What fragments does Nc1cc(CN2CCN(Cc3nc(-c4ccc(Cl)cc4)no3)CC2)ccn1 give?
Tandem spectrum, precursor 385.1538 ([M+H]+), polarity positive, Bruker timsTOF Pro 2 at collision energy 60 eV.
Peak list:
78.0347 20
80.0503 20
83.0611 24
95.0612 79
97.0767 26
98.0846 100
107.0613 36
108.0688 14
111.0003 10
111.0926 14
121.0768 30
133.0767 15
145.0767 8
148.0879 11
162.1033 14
165.0221 39
CCS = 199.2
